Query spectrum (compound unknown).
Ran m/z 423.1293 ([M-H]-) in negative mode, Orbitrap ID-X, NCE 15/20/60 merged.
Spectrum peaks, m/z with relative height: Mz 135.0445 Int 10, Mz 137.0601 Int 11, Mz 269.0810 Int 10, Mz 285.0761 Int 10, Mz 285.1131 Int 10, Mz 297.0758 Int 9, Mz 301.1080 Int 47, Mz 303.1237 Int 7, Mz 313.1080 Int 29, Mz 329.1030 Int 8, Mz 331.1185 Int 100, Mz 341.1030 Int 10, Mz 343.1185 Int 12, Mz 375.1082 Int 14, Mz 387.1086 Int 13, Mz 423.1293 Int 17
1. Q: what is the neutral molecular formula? C20H24O10
2. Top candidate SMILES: C12(CO1)C(O)C1(O)OCC34C(CC5C(C)=CC(=O)C(O)C5(C)C13)OC(=O)C(O)C24O
3. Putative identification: Pasakbumin b
